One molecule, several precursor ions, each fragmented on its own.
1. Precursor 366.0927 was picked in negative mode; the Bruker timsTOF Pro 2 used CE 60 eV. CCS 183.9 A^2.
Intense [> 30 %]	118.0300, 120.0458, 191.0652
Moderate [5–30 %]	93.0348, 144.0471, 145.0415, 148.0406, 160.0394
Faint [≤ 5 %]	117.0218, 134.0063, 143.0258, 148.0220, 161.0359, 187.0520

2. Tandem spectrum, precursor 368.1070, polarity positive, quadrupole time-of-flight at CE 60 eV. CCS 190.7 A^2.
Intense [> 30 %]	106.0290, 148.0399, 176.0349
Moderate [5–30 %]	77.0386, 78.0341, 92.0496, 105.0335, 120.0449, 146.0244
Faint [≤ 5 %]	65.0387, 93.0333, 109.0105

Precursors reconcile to 367.1000 from 366.0927 as [M-H]-; 367.0997 from 368.1070 as [M+H]+.
Formula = C19H17N3O3S
Fragments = from the [M+H]+ precursor, 176.0349 C9H6NO3+, 148.0399 C8H6NO2+, 120.0449 C7H6NO+, 106.0290 C6H4NO+, 92.0496 C6H6N+
Smiles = O=C1COc2ccc(C(=O)NCCCc3nc4ccccc4s3)cc2N1
Name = N-[3-(1,3-benzothiazol-2-yl)propyl]-3-oxo-3,4-dihydro-2H-1,4-benzoxazine-6-carboxamide
